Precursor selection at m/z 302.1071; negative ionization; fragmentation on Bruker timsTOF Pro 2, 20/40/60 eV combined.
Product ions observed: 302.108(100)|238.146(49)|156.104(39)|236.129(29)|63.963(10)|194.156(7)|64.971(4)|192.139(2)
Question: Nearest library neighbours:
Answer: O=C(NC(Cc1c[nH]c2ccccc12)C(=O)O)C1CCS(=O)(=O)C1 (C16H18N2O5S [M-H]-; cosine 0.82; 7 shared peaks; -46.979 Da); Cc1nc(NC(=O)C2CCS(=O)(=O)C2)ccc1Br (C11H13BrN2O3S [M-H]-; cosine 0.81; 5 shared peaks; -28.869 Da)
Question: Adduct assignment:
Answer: [M-H]-
Question: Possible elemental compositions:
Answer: C11H15F2N5O3 (+0.3 ppm), C13H21NO5S (+1.1 ppm), C8H16F3N5O4 (-3.5 ppm), C9H14F5N5O (+8.3 ppm), C11H20F3NO3S (+9.2 ppm); 39 CHNOPSFCl formulas within 10 ppm
Question: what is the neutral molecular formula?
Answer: C13H21NO5S
Question: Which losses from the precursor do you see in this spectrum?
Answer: O2S (sulfur dioxide) to 238.146
Question: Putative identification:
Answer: 3-[1-(1,1-dioxo-1lambda6-thiolane-3-carbonyl)piperidin-2-yl]propanoic acid
Question: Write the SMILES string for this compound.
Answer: O=C(O)CCC1CCCCN1C(=O)C1CCS(=O)(=O)C1
